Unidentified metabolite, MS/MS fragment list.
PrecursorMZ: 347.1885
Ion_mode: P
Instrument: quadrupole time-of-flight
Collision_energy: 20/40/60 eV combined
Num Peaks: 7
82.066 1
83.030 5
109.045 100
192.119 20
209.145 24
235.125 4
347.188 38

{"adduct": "[M+H]+", "formula": "C18H23FN4O2", "smiles": "Cc1cc(CNC(=O)NC2CCN(Cc3ccc(F)cc3)CC2)on1"}
